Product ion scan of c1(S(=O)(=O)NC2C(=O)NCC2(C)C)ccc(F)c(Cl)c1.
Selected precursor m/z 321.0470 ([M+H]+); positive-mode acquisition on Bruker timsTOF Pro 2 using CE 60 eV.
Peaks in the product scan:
128.991	999	C6H3ClF+
108.984	377	C6H2Cl+
148.963	311	C5H3ClFS+
176.957	114	C6H3ClFOS+
156.997	110
